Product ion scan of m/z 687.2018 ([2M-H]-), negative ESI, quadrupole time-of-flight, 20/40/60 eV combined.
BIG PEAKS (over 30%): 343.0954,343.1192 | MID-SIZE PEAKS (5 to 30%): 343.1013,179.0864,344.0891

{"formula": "C17H17ClN4O2", "smiles": "C12CC3CC1C(C(=O)NCc1nc4cc(Cl)ccc4[nH]1)(C3)NC2=O"}
